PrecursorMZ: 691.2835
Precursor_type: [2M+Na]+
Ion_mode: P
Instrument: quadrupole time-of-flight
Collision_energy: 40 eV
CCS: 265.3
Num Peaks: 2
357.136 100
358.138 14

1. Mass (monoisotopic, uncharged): 334.1463
2. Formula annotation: C16H22N4O2S
3. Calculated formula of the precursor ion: C32H44N8NaO4S2+
4. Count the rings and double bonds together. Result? 8
